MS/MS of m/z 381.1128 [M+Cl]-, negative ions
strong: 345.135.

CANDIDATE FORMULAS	C12H20ClFN8O (+0.4 ppm), C20H18N4O2 (+1.2 ppm), C10H27N4O5PS (-1.7 ppm), C14H25F3O4S (+2.4 ppm); 39 CHNOPSFCl formulas within 5 ppm
FORMULA	C20H18N4O2
FRAGMENTS	345.135 C20H17N4O2-
SMILES	CNC(=O)c1cc2cc(NC(=O)Cc3c[nH]c4ccccc34)ccc2[nH]1
INSTRUMENT	Orbitrap ID-X
COLLISION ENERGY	20% (normalized)
